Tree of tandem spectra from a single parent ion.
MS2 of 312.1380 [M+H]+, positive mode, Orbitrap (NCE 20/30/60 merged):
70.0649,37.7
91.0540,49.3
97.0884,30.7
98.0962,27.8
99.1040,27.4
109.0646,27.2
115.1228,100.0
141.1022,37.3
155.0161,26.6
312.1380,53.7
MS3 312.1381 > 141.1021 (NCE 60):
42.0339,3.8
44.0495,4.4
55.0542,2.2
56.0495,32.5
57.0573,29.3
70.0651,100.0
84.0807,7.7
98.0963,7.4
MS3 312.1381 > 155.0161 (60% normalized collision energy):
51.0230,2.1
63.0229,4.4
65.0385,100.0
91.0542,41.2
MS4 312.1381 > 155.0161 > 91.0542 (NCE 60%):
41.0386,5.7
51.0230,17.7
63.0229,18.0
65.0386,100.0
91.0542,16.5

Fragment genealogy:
C14H22N3O3S+ -(C7H9NO2S)-> C7H13N2O+
C14H22N3O3S+ -(C7H15N3O)-> C7H7O2S+ -(O2S)-> C7H7+
FORMULA: C14H21N3O3S
CLASS: Benzenoids > Benzene and substituted derivatives > Benzenesulfonamides
SMILES: Cc1ccc(S(=O)(=O)NC(=O)NN2CCCCCC2)cc1
NAME: tolazamide
